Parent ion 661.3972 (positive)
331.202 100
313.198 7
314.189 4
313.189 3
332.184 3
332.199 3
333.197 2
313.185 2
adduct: [2M+H]+
formula: C19H26N2O3
smiles: OCc1ccccc1C1CCN(C(=O)CC2CCCC(=O)N2)CC1
instrument: Bruker timsTOF Pro 2
collision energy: 20 eV
ccs: 261.6
